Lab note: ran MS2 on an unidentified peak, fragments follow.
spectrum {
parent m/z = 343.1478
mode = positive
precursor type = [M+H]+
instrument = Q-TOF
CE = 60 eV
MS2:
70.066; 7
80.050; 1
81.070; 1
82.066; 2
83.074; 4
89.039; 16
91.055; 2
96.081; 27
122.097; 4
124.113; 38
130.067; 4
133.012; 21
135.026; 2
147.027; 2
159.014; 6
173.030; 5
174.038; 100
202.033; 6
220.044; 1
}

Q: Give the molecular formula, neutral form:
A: C19H22N2O2S
Q: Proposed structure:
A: C(=O)(OC1CCN2CCCC2C1)c1cccc(-c2csc(C)n2)c1
